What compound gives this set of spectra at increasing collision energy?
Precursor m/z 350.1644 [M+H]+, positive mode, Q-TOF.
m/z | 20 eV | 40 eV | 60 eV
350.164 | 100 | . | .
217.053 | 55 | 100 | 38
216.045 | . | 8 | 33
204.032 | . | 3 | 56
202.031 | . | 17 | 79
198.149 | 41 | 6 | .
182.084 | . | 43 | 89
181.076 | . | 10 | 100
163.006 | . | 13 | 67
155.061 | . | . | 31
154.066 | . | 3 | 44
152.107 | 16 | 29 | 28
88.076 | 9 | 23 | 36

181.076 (C12H9N2+) becomes the base peak at high energy, while 350.164 (C18H25ClN3O2+) holds that role at low energy.
- Molecular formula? C18H24ClN3O2
- Identified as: 4-chloro-2-({[3-ethoxy-1-(morpholin-4-yl)cyclobutyl]methyl}amino)benzonitrile
- Proposed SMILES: C1C(OCC)CC1(CNc1cc(Cl)ccc1C#N)N1CCOCC1
